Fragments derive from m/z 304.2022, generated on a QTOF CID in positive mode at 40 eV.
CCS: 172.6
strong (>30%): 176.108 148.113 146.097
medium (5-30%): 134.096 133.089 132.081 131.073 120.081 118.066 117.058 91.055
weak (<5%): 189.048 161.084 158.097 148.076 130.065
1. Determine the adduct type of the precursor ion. [M+H]+
2. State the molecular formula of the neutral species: C17H25N3O2
3. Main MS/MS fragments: 176.108 C11H14NO+, 148.113 C10H14N+, 146.097 C10H12N+, 133.089 C9H11N+, 132.081 C9H10N+, 131.073 C9H9N+, 120.081 C8H10N+, 118.066 C8H8N+
4. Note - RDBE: 7
5. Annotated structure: CN(Cc1ccccc1N1CCOCC1)C(=O)NCC1CC1
6. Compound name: 3-(cyclopropylmethyl)-1-methyl-1-{[2-(morpholin-4-yl)phenyl]methyl}urea
